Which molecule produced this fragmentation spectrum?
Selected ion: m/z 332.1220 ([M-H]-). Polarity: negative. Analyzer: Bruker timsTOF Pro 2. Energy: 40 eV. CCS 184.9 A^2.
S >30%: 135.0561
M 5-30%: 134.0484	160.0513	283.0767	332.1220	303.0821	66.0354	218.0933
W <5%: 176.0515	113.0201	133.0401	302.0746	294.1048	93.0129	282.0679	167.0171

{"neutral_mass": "333.1289", "formula": "C17H17F2N3O2", "rdbe": "10", "groups": "amide; benzene ring; pyrimidine; aryl fluoride", "smiles": "CCC(NC(=O)c1cc(=O)[nH]c(C2CC2)n1)c1cc(F)ccc1F"}
